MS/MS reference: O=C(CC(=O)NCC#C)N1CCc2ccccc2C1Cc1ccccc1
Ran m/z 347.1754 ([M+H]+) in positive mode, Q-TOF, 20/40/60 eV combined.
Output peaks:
91.0546 100
347.1763 75
250.1231 55
129.0704 42
207.1174 28
132.0810 19
224.1437 18
292.1333 14
128.0624 14
178.0785 9
105.0702 8
205.1015 6
222.1286 6
127.0547 6
232.1123 6
179.0846 5
192.0933 5
131.0736 4
149.0601 3
